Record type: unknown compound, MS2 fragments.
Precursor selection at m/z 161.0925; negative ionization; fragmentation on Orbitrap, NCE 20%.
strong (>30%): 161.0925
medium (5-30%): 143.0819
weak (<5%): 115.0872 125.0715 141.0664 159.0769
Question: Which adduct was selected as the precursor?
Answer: [M-H]-
Question: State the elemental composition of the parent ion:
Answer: C6H13N2O3-
Question: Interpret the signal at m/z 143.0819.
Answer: C6H11N2O2-
Question: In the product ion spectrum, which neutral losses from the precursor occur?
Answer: H2O (water) to 143.0819, H4O2 (two waters) to 125.0715, CH2O2 (formic acid (or H2O + CO)) to 115.0872
Question: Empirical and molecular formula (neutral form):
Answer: C6H14N2O3
Question: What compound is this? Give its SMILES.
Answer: NCC(O)CCC(N)C(=O)O
Question: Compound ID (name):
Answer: 5-hydroxylysine
